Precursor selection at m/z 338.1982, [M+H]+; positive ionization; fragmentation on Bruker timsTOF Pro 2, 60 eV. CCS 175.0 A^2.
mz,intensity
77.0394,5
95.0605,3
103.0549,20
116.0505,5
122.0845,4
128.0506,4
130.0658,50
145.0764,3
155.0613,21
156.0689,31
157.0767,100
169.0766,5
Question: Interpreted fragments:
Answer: 169.0766 C11H9N2+, 157.0767 C10H9N2+, 156.0689 C10H8N2+, 155.0613 C10H7N2+, 130.0658 C9H8N+, 116.0505 C8H6N+, 103.0549 C8H7+, 77.0394 C6H5+
Question: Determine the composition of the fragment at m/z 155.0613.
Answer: C10H7N2+
Question: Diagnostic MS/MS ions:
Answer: 77.0394 = phenyl
Question: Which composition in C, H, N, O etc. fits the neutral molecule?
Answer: C19H23N5O
Question: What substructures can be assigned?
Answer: secondary amine, benzene ring, imidazole, pyrazole
Question: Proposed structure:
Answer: c1cnn(C)c1C1OCCC1CNCc1ccccc1-n1ccnc1
